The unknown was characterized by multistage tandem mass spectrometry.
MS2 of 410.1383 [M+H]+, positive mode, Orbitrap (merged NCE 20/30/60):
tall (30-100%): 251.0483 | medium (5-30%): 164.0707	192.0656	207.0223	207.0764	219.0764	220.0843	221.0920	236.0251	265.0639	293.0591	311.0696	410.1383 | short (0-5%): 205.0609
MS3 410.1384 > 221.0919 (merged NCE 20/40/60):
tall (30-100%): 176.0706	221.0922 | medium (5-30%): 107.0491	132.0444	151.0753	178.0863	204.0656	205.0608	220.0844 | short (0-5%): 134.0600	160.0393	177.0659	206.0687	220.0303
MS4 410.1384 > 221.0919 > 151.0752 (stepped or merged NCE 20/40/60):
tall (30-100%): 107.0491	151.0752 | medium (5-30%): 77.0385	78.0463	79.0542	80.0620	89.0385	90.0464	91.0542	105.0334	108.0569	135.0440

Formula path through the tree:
C18H24N3O6S+ -(C7H11NO3S)-> C11H13N2O3+
Composition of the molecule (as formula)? C18H23N3O6S
2D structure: COc1cc2[nH]c(CSCC(=O)NC(C(=O)O)C(C)C)nc(=O)c2cc1OC
Which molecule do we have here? rac-(2S)-2-[[2-[(6,7-dimethoxy-4-oxo-3H-quinazolin-2-yl)methylsulfanyl]acetyl]amino]-3-methyl-butanoic acid
